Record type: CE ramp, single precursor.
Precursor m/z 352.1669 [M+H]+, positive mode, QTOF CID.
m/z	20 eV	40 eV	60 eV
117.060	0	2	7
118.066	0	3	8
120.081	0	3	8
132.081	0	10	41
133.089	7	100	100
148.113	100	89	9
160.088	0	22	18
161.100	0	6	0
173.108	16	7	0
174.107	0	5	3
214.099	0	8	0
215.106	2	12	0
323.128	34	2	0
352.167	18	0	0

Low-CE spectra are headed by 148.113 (C10H14N+); high-CE spectra are headed by 133.089 (C9H11N+).
Give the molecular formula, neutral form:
C20H21N3O3
Connectivity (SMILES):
CCc1cccc(C)c1NCc1noc(C2COc3ccccc3O2)n1
Name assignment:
N-{[5-(2,3-dihydro-1,4-benzodioxin-2-yl)-1,2,4-oxadiazol-3-yl]methyl}-2-ethyl-6-methylaniline
